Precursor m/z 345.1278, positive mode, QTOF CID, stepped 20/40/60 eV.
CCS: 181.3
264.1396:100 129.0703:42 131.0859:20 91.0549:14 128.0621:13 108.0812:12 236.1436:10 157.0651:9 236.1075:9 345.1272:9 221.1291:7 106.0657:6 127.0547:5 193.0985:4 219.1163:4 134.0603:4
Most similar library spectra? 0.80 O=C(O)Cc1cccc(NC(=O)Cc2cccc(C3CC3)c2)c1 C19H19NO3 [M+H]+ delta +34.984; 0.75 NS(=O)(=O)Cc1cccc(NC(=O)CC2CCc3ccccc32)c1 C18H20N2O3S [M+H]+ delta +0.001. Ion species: [M+H]+. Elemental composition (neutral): C18H20N2O3S. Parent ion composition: C18H21N2O3S+. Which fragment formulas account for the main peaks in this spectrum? 264.1396 C18H18NO+; 131.0859 C10H11+; 129.0703 C10H9+. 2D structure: NS(=O)(=O)Cc1cccc(NC(=O)C2CCCc3ccccc32)c1.
